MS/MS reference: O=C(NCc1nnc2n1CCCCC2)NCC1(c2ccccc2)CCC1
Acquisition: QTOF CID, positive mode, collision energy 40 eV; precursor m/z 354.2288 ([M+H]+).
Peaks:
150.103 999
193.109 985
167.130 280
138.103 81
326.199 65
354.230 42
